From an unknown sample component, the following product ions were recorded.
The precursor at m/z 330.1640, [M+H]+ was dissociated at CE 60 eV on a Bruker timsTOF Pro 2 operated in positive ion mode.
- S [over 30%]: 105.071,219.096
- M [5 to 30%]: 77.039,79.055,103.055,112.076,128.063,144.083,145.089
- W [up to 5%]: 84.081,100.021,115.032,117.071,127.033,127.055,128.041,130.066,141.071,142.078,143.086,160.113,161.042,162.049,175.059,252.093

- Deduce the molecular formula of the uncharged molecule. C18H23N3OS
- SMILES: Cc1ccc(Cc2sc(NC(=O)C3CCC(N)C3)nc2C)cc1
